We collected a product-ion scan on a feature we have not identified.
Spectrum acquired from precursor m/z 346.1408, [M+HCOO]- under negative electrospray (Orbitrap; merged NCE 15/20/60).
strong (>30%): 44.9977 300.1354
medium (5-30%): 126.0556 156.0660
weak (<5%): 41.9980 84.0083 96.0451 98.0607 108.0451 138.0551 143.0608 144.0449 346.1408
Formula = C16H19N3O3
Groups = amide, alcohol, benzene ring, pyrazole
Smiles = O=C(NCC(O)c1ccc(-n2cccn2)cc1)C1CCOC1
